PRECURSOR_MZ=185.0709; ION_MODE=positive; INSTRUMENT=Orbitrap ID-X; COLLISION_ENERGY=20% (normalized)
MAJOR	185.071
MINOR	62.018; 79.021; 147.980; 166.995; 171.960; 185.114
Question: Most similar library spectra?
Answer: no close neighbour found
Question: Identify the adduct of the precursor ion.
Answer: [M+H-H2O]+
Question: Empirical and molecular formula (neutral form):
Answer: C11H10N2O2
